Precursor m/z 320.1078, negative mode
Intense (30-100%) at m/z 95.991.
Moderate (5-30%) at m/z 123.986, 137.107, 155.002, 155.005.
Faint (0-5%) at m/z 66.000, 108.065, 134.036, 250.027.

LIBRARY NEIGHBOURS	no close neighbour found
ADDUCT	[M-H]-
FORMULA	C15H19N3O3S
GROUPS	ester; amide; methoxy; thiophene; pyrazole
SMILES	CCC(CC)n1ccc(C(=O)Nc2ccc(C(=O)OC)s2)n1
INSTRUMENT	Bruker timsTOF Pro 2
COLLISION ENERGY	60 eV
CCS	186.9
